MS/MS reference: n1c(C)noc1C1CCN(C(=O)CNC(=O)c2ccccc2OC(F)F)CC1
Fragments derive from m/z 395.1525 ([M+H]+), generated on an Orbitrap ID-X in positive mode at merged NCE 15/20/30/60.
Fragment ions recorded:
                    Mass    RelativeIntensity (%)               Annotation
                 168.113                      100                C8H14N3O+
                 171.025                       56                C8H5F2O2+
                 228.047                       27              C10H8F2NO3+
                 123.024                       21                  C7H4FO+
                 200.052                       11               C9H8F2NO2+
                  84.081                       11                  C5H10N+
                 112.076                        6                 C6H10NO+
                  82.065                        6                   C5H8N+
